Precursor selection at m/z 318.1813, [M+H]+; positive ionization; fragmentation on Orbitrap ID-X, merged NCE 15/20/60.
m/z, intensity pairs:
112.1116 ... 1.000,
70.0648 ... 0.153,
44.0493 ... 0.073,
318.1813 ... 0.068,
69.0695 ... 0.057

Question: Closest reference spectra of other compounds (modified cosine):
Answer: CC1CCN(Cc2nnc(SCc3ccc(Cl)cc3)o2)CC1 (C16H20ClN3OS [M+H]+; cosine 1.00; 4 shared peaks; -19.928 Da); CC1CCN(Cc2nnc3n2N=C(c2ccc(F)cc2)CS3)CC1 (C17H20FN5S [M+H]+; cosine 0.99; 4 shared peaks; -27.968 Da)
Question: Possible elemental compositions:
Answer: C17H23N3O3 (+0.3 ppm), C15H25F2N3S (+0.9 ppm), C11H24N7O2P (+3.5 ppm), C15H28NO4P (-5.0 ppm); 13 CHNOPSFCl formulas within 5 ppm
Question: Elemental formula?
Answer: C17H23N3O3
Question: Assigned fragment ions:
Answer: 112.1116 C7H14N+; 70.0648 C4H8N+; 44.0493 C2H6N+
Question: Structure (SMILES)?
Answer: COc1ccc(-c2noc(CN3CCC(C)CC3)n2)cc1OC
